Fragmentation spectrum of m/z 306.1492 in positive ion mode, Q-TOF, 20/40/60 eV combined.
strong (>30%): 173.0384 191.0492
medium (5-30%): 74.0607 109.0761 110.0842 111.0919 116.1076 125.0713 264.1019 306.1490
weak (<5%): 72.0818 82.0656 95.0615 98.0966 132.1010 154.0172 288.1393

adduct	[M+H]+
candidate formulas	C12H21ClFN5O (+0.2 ppm), C12H23N3O4S (+3.3 ppm), C15H20ClN5 (+3.9 ppm), C9H21F2N3O6 (+6.8 ppm), C18H18F3N (+9.1 ppm); 29 CHNOPSFCl formulas within 10 ppm
formula	C12H23N3O4S
fragments	264.1019 C9H18N3O4S+; 173.0384 C6H9N2O2S+; 116.1076 C6H14NO+; 111.0919 C6H11N2+; 74.0607 C3H8NO+
neutral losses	C3H6 (propene) to 264.1019
groups	alcohol; sulfonamide; pyrazole
smiles	Cc1nn(C)c(C)c1S(=O)(=O)N(CC(O)CO)C(C)C
